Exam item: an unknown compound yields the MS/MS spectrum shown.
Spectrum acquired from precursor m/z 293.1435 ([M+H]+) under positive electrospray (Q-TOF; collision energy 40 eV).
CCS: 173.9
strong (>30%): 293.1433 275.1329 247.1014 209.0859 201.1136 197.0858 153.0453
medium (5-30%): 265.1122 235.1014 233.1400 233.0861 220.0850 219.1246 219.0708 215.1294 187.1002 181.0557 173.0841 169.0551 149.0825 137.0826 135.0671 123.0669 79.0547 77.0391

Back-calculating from [M+H]+, 293.1435 - 1.0073 yields a neutral mass of 292.1362 Da.
Taking C14H20N4OS from the 23 candidates at 10 ppm (+1.5 ppm error, RDBE 7).
Taking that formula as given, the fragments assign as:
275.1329 C14H19N4S+, loss of water (H2O)
265.1122 C12H17N4OS+, loss of ethylene (C2H4)
247.1014 C12H15N4S+, loss of C2H6O
209.0859 C9H13N4S+, loss of C5H8O
201.1136 C11H13N4+, loss of C3H8OS
197.0858 C8H13N4S+, loss of C6H8O
153.0453 C10H5N2+, loss of C4H16N2OS
Fragment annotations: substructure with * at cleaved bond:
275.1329 *C1CN(c2cc(N3CCSCC3)ncn2)CC12CC2
247.1014 *N(CC1(*)CC1)c1cc(N2CCSCC2)ncn1
197.0858 *N(*)c1cc(N2CCSCC2)ncn1
Structure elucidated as OC1CN(c2cc(N3CCSCC3)ncn2)CC12CC2; its formula is C14H20N4OS.
